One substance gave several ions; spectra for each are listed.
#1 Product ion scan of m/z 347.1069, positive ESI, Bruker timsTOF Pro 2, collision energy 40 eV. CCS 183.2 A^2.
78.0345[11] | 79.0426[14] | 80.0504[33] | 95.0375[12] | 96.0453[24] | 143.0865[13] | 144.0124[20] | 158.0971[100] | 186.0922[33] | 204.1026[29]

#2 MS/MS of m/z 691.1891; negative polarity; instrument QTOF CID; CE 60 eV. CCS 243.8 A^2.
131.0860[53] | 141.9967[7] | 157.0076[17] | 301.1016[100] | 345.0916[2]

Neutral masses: 346.0996 from 347.1069 as [M+H]+; 346.0982 from 691.1891 as [2M-H]-.
Q: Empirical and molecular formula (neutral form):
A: C17H18N2O4S
Q: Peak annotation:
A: from the [M+H]+ precursor, 204.1026 C12H14NO2+, 186.0922 C12H12NO+, 158.0971 C11H12N+, 96.0453 C5H6NO+, 80.0504 C5H6N+
Q: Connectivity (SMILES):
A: c1(C)cccc(C2CN(S(=O)(=O)c3cccnc3)CC2C(=O)O)c1
